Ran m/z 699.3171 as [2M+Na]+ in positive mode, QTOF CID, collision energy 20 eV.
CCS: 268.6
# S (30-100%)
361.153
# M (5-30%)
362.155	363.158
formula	C20H22N2O3
